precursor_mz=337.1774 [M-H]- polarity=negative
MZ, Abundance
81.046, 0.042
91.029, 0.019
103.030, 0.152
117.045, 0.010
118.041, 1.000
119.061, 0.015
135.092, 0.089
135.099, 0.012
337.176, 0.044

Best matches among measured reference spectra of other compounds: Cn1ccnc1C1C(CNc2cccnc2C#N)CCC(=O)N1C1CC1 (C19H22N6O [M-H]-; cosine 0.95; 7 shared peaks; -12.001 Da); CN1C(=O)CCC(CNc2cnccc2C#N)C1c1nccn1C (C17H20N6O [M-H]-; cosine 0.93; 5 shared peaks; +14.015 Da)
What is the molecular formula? C18H22N6O
Proposed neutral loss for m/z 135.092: C10H10N4O
Q: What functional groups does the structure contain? lactam, nitrile, pyridine, imidazole
Write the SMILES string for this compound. CCN1C(=O)CCC(CNc2cccnc2C#N)C1c1nccn1C
Instrument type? Bruker timsTOF Pro 2
Energy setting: 40 eV
CCS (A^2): 179.9
